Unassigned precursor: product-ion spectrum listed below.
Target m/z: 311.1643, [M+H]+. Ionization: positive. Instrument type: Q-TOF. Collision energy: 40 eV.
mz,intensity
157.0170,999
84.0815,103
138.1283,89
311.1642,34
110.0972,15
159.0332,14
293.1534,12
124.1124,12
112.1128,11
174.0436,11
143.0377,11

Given [M+H]+, one obtains M = 311.1643 - 1.0073 = 310.1570 Da.
Mass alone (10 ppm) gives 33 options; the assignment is C15H23ClN4O, error +3.2 ppm, RDBE 6.
Fragment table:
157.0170 C6H6ClN2O+, loss of C9H18N2
138.1283 C9H16N+, loss of C6H8ClN3O
84.0815 C5H10N+, loss of C10H14ClN3O; tetrahydropyridinium (piperidine type)
Putative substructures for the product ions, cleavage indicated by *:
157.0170 *C(=O)c1nn(C)c(C)c1Cl
138.1283 *CCCCC(*)C1CCNC1
These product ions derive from Cc1c(Cl)c(C(=O)N2CCCCC2C2CCNC2)nn1C, molecular formula C15H23ClN4O.
